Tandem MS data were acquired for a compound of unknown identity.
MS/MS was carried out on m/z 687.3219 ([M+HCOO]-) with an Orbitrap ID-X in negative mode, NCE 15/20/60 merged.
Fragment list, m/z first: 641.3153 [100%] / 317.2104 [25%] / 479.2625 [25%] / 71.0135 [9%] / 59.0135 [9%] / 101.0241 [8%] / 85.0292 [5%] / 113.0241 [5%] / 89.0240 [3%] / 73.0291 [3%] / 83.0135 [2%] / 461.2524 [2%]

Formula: C32H50O13
Smiles: C=C1CC23CCC4C(C)(C(=O)O)CCCC4(C)C2CCC1(OC1OC(CO)C(O)C(O)C1OC1OC(CO)C(O)C(O)C1O)C3
Name: Steviolbioside
Main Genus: Stevia
